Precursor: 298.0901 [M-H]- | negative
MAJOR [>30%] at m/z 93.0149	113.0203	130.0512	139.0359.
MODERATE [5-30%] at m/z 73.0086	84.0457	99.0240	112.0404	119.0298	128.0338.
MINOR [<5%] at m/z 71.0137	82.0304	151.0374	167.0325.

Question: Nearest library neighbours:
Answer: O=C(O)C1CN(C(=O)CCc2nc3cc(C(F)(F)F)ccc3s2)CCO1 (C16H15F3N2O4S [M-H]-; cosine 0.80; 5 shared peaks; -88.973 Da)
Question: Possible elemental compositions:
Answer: C14H15F2NO4 (+1.5 ppm), C12H17F4NOS (+2.3 ppm), C12H12F3N5O (-6.7 ppm), C13H13N7S (+6.9 ppm), C11H19F2NO4S (-9.7 ppm); 39 CHNOPSFCl formulas within 10 ppm
Question: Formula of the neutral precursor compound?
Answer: C14H15F2NO4
Question: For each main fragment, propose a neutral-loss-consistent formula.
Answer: 139.0359 C8H5F2-, 130.0512 C5H8NO3-, 119.0298 C8H4F-, 113.0203 C6H3F2-, 112.0404 C5H6NO2-, 99.0240 C8H3-, 93.0149 C6H2F-, 84.0457 C4H6NO-
Question: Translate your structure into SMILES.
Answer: O=C(O)C1CC(O)CN1C(=O)CCc1ccc(F)c(F)c1
Question: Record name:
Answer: 1-[3-(3,4-difluorophenyl)propanoyl]-4-hydroxypyrrolidine-2-carboxylic acid
Question: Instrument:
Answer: Bruker timsTOF Pro 2
Question: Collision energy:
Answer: 60 eV
Question: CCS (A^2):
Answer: 164.0
